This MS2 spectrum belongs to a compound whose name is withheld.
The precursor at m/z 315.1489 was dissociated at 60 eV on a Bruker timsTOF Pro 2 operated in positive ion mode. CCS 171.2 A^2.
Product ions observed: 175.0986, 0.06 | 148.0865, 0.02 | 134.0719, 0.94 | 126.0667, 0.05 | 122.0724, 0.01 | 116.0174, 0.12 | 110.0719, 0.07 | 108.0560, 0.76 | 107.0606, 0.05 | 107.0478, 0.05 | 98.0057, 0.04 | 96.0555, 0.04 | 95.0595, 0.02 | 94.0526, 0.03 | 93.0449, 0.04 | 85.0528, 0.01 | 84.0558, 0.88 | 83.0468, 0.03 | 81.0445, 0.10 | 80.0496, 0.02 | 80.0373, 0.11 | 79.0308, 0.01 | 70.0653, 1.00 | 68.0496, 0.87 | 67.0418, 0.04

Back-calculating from [M+H]+, 315.1489 - 1.0073 yields a neutral mass of 314.1416 Da.
Searched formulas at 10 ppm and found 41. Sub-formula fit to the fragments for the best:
C11H16F2N8O +0.3 ppm, 99%
C13H22N4O3S +1.2 ppm, 100%
C13H20ClFN6 -1.8 ppm, 98%
C15H20F2N2O3 -8.2 ppm, 99%
C9H18N10OS +9.7 ppm, 100%
Both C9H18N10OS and C13H22N4O3S rationalize the MS/MS pattern to the same extent, and the correct formula is C13H22N4O3S (+1.2 ppm, RDBE 5).
Major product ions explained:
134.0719 C7H8N3+, loss of C6H15NO3S
108.0560 C5H6N3+, loss of C8H17NO3S
84.0558 C3H6N3+, loss of C10H17NO3S
70.0653 C4H8N+, loss of C9H15N3O3S; pyrrolinium (proline/pyrrolidine immonium)
68.0496 C4H6N+, loss of C9H17N3O3S
Everything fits CCCCS(=O)(=O)N1CCC(n2ccc(NC(C)=O)n2)C1, a C13H22N4O3S molecule.
